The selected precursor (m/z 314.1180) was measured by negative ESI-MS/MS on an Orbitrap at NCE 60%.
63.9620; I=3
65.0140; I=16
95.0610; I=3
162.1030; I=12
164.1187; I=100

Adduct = [M-H]-
Neutral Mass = 315.1253
Candidate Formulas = C13H21N3O4S (0.0 ppm), C14H14FN7O (+2.8 ppm), C8H16F3N7O3 (-4.4 ppm); 20 CHNOPSFCl formulas within 5 ppm
Formula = C13H21N3O4S
Fragments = 164.1187 C9H14N3-, 162.1030 C9H12N3-, 95.0610 C5H7N2-, 65.0140 C3HN2-
Groups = carboxylic acid, sulfonamide, piperidine, imidazole
Smiles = CCCS(=O)(=O)N1CCCC(c2nc(C(=O)O)c(C)[nH]2)C1
